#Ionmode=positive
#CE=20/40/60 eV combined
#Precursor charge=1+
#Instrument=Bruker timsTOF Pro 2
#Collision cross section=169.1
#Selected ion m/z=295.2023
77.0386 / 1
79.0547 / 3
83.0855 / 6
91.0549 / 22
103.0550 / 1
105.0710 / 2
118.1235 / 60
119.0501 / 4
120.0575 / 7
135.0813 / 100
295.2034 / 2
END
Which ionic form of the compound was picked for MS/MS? [M+H]+
Which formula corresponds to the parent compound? C16H26N2O3
Structural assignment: COc1ccc(CNC(=O)NC(CO)CC(C)C)cc1C
